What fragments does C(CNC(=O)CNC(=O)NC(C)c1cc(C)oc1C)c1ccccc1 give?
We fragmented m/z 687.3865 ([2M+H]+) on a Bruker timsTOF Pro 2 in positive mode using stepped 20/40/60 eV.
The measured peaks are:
Strong [over 30%]: 123.0814 [C8H11O+], 179.1192 [C10H15N2O+], 344.1971 [C19H26N3O3+], 222.1245 [C11H16N3O2+]
Medium [5 to 30%]: 122.0977 [C8H12N+], 205.0987 [C11H13N2O2+]
Weak [up to 5%]: 105.0699 [C8H9+], 140.1080 [C8H14NO+]
Collision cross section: 258.4
